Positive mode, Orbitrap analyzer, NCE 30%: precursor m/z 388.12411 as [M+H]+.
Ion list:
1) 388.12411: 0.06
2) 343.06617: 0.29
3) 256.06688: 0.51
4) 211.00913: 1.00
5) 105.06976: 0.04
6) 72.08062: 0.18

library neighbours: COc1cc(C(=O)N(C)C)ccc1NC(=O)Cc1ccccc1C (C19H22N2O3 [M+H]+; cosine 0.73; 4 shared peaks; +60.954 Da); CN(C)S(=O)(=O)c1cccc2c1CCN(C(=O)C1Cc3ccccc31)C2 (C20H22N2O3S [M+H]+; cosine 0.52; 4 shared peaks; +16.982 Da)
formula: C20H22ClN3OS
fragments: 343.06617 C18H16ClN2OS+; 256.06688 C11H15ClN3S+; 211.00913 C9H8ClN2S+; 105.06976 C8H9+; 72.08062 C4H10N+
smiles: CN(C)CCN(C(=O)CCc1ccccc1)c1nc2c(Cl)cccc2s1
